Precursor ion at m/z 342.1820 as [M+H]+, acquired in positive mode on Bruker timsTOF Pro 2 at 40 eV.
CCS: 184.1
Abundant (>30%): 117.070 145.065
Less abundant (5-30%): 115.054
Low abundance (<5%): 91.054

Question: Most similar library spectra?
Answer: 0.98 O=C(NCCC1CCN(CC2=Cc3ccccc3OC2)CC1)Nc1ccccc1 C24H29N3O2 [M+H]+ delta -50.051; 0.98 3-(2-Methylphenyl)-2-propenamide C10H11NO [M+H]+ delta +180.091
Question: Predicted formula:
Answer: C19H23N3O3
Question: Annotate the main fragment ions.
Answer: 145.065 C10H9O+, 117.070 C9H9+, 115.054 C9H7+, 91.054 C7H7+
Question: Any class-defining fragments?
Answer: 91.054 = benzyl/tropylium
Question: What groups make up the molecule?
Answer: amide; benzene ring
Question: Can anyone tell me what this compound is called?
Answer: N-[(3-methyl-1,2,4-oxadiazol-5-yl)(oxan-4-yl)methyl]-2,3-dihydro-1H-indene-4-carboxamide
Question: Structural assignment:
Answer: Cc1noc(C(NC(=O)c2cccc3c2CCC3)C2CCOCC2)n1
